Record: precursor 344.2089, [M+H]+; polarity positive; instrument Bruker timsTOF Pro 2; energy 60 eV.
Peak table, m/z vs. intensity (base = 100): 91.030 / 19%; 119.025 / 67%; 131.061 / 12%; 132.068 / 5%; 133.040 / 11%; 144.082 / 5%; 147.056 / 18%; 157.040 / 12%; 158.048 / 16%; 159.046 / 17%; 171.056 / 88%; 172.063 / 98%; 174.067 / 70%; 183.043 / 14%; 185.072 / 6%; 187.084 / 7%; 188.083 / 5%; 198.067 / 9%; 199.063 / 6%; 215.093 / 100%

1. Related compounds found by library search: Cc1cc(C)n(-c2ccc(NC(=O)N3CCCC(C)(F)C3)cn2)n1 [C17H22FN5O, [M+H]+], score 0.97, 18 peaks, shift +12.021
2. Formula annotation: C18H25N5O2
3. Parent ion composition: C18H26N5O2+
4. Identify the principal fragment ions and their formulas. 215.093 C11H11N4O+, 174.067 C9H8N3O+, 171.056 C10H7N2O+, 119.025 C6H3N2O+, 91.030 C5H3N2+
5. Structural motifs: methoxy, urea, pyridine, piperidine, pyrazole
6. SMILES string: COCC1CCCN(C(=O)Nc2ccc(-n3nc(C)cc3C)nc2)C1
